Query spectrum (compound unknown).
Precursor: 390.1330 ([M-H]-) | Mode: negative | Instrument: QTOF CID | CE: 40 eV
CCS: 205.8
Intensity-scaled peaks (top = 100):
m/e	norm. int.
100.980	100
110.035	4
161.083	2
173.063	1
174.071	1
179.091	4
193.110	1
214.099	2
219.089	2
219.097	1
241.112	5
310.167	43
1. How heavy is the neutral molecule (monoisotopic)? 391.1411
2. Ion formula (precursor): C18H21ClN5O3-
3. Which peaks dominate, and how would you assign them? 310.167 C17H20N5O-, 100.980 C4H2ClO-
4. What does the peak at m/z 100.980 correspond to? C4H2ClO-
5. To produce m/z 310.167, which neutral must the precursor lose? CHClO2
6. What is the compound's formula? C18H22ClN5O3
7. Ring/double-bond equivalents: 10
8. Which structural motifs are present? amide; aniline nitrogen; piperidine; morpholine; furan; pyrimidine; aryl chloride
9. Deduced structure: O=C(NC1CCCN(c2cc(N3CCOCC3)ncn2)C1)c1ccoc1Cl
10. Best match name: 2-chloro-N-{1-[6-(morpholin-4-yl)pyrimidin-4-yl]piperidin-3-yl}furan-3-carboxamide
